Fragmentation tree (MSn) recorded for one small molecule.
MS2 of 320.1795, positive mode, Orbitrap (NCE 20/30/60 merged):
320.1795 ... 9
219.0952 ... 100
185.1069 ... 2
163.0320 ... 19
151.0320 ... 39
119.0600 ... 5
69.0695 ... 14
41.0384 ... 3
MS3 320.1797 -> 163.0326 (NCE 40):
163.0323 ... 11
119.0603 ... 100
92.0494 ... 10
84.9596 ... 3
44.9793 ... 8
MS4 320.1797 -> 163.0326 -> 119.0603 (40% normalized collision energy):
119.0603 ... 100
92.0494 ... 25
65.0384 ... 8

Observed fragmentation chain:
C17H26N3OS+ -(C9H19NO)-> C8H7N2S+ -(CS)-> C7H7N2+
ADDUCT	[M+H]+
FORMULA	C17H25N3OS
SMILES	CCCCC(=O)NC(=S)Nc1ccccc1N1CCCCC1
